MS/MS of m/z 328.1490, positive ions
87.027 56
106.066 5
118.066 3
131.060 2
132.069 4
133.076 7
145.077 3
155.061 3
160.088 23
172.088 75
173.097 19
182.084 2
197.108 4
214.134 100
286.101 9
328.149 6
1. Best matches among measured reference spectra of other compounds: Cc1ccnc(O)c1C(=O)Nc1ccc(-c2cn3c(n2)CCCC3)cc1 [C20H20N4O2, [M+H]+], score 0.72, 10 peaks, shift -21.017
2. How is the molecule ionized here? [M+H]+
3. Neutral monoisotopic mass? 327.1405
4. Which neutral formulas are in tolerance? C15H19F6N (-1.4 ppm), C12H23F2N3O3S (-3.3 ppm), C18H21N3OS (+3.6 ppm), C10H25N5O3S2 (+5.6 ppm), C20H22ClNO (+8.3 ppm); 39 CHNOPSFCl formulas within 10 ppm
5. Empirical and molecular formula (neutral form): C18H21N3OS
6. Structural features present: amide; thioether; benzene ring; pyrazole
7. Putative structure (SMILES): N(C(=O)C1CCCS1)c1cc(CC2CC2)nn1-c1ccccc1
8. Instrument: Bruker timsTOF Pro 2
9. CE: 40 eV
10. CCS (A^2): 179.9
